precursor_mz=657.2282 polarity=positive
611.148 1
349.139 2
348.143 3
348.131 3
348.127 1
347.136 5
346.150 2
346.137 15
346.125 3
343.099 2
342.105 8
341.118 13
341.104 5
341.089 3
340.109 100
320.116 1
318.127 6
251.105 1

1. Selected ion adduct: [2M+Na]+
2. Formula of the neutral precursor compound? C16H19N3O2S
3. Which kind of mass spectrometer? Bruker timsTOF Pro 2
4. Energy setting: 20 eV
5. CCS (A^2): 242.6
